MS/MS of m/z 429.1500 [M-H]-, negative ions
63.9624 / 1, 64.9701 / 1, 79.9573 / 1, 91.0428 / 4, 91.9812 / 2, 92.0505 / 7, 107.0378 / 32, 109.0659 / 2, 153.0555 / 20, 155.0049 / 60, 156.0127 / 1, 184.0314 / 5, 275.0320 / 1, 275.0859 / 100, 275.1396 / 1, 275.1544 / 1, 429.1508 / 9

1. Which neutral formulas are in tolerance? C13H26F4N2O9 (-0.4 ppm), C17H21F3N6O4 (-0.8 ppm), C24H28Cl2N2O (-1.4 ppm), C22H26N2O5S (+2.4 ppm); 104 CHNOPSFCl formulas within 5 ppm
2. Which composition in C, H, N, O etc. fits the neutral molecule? C22H26N2O5S
3. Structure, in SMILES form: CN(Cc1ccccc1)S(=O)(=O)c1ccc(NC(=O)C2CCCCC2C(=O)O)cc1
4. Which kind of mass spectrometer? Orbitrap ID-X
5. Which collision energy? NCE 20/30/60 merged
